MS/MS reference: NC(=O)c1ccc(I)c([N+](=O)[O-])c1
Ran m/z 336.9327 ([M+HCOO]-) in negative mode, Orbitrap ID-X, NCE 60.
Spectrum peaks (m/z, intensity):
No. | mass | intensity
1 | 41.998 | 100
2 | 44.998 | 84
3 | 45.993 | 2
4 | 126.905 | 18
